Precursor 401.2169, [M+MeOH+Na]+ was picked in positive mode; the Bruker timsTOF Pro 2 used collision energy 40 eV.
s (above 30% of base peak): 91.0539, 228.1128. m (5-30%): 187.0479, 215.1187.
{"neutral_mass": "346.2005", "formula": "C18H26N4O3", "fragments": "228.1128 C13H14N3O+, 187.0479 C8H8N2NaO2+, 91.0539 C7H7+", "diagnostic_ions": "91.0539 = benzyl/tropylium", "rdbe": "8", "name": "4-ethyl-3-[(2S,4S)-4-methoxy-1-[2-(4-methoxyphenyl)ethyl]pyrrolidin-2-yl]-4,5-dihydro-1H-1,2,4-triazol-5-one", "smiles": "CCn1c(C2CC(OC)CN2CCc2ccc(OC)cc2)n[nH]c1=O"}
